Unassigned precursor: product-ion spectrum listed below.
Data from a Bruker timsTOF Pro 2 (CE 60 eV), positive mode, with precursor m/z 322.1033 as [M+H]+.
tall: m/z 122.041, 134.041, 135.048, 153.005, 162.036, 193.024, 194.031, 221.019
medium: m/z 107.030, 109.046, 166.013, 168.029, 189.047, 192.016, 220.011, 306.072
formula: C15H16FN3O2S
smiles: O=C(c1cnc(SC)n1-c1ccc(F)cc1)N1CCOCC1
